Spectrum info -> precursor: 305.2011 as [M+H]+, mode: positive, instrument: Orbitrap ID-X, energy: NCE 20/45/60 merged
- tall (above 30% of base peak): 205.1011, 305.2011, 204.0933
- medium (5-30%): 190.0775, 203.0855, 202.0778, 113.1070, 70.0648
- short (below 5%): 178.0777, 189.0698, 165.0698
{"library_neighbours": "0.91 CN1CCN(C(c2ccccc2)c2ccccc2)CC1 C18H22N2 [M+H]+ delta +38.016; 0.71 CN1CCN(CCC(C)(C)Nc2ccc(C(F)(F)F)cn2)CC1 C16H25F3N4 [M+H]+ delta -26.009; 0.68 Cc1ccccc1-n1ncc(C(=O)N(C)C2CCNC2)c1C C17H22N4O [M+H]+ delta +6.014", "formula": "C21H24N2", "fragments": "205.1011 C16H13+; 204.0933 C16H12+; 203.0855 C16H11+; 202.0778 C16H10+; 190.0775 C15H10+", "rdbe": "11", "smiles": "CN1CCN(CC2c3ccccc3C=Cc3ccccc32)CC1"}
